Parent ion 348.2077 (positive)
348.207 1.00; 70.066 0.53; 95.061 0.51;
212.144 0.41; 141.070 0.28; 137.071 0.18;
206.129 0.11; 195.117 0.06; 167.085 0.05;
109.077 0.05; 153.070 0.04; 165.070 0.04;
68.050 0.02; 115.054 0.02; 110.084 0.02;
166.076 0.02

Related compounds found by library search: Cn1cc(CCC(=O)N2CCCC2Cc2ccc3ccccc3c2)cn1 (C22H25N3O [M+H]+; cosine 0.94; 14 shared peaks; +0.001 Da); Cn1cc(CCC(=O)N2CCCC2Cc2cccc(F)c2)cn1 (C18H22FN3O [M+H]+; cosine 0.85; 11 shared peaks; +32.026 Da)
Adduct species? [M+H]+
Neutral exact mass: 347.1998
Molecular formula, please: C22H25N3O
Tentative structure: Cn1cc(CCC(=O)N2CCCC2Cc2cccc3ccccc23)cn1
Instrument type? Bruker timsTOF Pro 2
CE: stepped 20/40/60 eV
CCS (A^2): 176.3
